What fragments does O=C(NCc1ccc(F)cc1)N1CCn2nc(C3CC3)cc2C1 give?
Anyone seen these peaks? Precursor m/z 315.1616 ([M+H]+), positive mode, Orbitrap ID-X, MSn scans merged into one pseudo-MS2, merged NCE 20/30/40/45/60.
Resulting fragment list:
strong (>30%): 315.162 164.118 56.049 121.076
medium (5-30%): 109.076 109.044 81.045 97.076
